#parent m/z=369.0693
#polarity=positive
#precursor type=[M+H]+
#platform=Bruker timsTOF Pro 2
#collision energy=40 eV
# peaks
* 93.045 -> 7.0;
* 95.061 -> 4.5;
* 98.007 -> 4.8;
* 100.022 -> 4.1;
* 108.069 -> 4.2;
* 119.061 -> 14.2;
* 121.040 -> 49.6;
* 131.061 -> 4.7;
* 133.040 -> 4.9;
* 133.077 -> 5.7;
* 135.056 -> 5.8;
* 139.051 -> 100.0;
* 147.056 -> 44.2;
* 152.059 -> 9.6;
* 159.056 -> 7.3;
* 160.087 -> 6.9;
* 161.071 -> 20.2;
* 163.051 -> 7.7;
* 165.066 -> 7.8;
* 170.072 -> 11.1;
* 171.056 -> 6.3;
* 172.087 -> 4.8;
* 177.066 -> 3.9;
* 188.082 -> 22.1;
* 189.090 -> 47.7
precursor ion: C14H17N4O4S2+
formula: C14H16N4O4S2
rdbe: 9
groups: carboxylic acid; aniline nitrogen; sulfonamide; pyridine; piperazine; thiazole
smiles: Cc1nc(S(=O)(=O)N2CCN(c3ncccc3C(=O)O)CC2)cs1
